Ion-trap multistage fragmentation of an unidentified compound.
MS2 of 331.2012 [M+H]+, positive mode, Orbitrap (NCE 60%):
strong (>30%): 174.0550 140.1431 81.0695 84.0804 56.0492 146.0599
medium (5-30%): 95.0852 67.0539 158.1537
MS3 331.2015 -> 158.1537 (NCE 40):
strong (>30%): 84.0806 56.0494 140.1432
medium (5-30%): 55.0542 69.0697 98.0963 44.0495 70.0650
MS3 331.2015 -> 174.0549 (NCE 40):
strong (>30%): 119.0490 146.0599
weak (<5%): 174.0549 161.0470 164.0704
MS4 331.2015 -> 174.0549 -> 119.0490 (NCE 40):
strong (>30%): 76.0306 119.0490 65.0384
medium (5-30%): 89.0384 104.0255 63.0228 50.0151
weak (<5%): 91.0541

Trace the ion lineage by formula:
C19H27N2O3+ -(C10H7NO2)-> C9H20NO+
C19H27N2O3+ -(C9H19NO)-> C10H8NO2+ -(C2HNO)-> C8H7O+
Elemental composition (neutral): C19H26N2O3. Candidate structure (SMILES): COc1ccc2[nH]c(C(=O)N3CCC(CC(C)(C)O)CC3)cc2c1.
